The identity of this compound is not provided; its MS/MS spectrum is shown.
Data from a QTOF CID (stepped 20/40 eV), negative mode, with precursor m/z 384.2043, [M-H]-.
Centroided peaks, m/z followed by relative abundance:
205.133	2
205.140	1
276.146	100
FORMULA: C20H27N5O3
SMILES: CCCC(=O)N1CCC(c2n[nH]c(CNC(=O)OCc3ccccc3)n2)CC1
